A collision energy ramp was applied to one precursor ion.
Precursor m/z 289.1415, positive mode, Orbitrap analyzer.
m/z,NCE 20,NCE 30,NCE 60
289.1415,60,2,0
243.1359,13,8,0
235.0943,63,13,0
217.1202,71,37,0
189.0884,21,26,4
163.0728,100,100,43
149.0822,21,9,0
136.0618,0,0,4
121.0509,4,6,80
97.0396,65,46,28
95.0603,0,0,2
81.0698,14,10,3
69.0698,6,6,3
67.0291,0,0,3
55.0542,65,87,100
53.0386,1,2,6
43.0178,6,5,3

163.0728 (C6H7N6+) rules the low-energy spectrum, and 55.0542 (C4H7+) rules the high-energy one.
ADDUCT	[M+H]+
FORMULA	C13H16N6O2
SMILES	C(=O)(Nc1ncnn1-c1ncccn1)C(C)OCC1CC1
